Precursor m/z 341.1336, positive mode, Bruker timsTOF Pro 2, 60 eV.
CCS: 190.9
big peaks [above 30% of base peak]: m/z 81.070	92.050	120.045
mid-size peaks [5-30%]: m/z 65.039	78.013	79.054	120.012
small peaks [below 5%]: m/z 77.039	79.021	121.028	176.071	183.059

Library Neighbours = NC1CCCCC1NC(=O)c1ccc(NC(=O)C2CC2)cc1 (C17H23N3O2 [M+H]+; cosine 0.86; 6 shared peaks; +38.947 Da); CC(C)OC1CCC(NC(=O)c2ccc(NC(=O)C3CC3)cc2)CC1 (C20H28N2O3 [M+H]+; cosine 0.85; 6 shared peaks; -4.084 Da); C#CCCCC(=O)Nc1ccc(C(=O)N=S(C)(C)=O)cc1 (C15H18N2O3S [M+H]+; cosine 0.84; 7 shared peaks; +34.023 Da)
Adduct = [M+H]+
Candidate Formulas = C16H21FN2O3S (+1.9 ppm), C16H16N6O3 (-6.1 ppm), C18H19F3O3 (-6.8 ppm), C9H21F4N4O3P (-7.1 ppm); 70 CHNOPSFCl formulas within 10 ppm
Formula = C16H21FN2O3S
Fragments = 120.045 C7H6NO+; 92.050 C6H6N+; 81.070 C6H9+
Groups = amide, benzene ring
Smiles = CS(C)(=O)=NC(=O)c1ccc(NC(=O)C2CCC(F)CC2)cc1
